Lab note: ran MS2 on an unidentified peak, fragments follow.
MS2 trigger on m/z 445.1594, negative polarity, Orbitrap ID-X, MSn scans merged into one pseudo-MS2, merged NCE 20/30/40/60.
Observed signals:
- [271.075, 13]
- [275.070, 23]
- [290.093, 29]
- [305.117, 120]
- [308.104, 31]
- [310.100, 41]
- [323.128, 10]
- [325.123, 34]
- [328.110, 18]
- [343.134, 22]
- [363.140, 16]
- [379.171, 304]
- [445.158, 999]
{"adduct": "[M+Cl]-", "formula": "C22H28F2O5", "rdbe": "8", "groups": "ketone; alcohol; steroid-type tetracycle", "smiles": "OC1(C(=O)CO)C(C)CC2C3CC(F)C4=CC(=O)C=CC4(C)C3(F)C(O)CC21C"}
